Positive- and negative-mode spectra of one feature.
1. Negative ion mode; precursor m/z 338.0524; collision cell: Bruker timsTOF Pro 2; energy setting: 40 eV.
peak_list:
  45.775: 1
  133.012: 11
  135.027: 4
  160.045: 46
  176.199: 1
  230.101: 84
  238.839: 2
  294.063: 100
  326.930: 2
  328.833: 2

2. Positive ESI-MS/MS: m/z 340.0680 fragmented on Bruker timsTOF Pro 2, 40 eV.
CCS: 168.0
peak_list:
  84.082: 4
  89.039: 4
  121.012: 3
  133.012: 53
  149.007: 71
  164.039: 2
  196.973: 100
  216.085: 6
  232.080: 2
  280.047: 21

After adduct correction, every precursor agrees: 339.0597 from 338.0524 as [M-H]-, 339.0607 from 340.0680 as [M+H]+.
- Identify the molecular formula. C15H17NO4S2
- What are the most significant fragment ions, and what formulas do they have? from the [M+H]+ precursor, 280.047 C13H14NO2S2+; 196.973 C8H5O2S2+; 133.012 C8H5S+; 89.039 C7H5+; 84.082 C5H10N+
- Assigned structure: O=C(O)CC1CCCCN1S(=O)(=O)c1csc2ccccc12
